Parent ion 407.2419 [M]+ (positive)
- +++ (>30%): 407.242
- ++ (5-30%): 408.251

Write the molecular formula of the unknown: C22H29N7O
Precursor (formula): C22H29N7O+
Which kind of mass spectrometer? Orbitrap ID-X
Energy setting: NCE 20%
